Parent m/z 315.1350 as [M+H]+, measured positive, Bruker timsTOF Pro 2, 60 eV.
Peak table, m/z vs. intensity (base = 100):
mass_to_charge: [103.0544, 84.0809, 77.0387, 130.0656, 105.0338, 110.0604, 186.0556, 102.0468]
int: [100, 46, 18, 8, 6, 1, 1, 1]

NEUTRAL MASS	314.1267
PRECURSOR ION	C17H19N2O4+
DIAGNOSTIC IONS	84.0809 = tetrahydropyridinium (piperidine type); 77.0387 = phenyl
FORMULA	C17H18N2O4
RDBE	10
GROUPS	carboxylic acid; amide; benzene ring; piperidine
SMILES	C1CCN(C(=O)Cc2coc(-c3ccccc3)n2)C(C(=O)O)C1
